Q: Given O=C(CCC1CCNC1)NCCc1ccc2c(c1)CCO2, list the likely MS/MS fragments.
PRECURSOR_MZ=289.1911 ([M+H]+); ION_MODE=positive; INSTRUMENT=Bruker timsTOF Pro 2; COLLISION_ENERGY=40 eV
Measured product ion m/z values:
67.0418 2 C4H5N+
80.0493 4 C5H6N+
82.0651 100 C5H8N+
91.0544 5 C7H7+
107.0489 2 C7H7O+
108.0811 3 C7H10N+
119.0860 5 C9H11+
126.0917 49 C7H12NO+
147.0811 72 C10H11O+
CCS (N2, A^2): 162.8
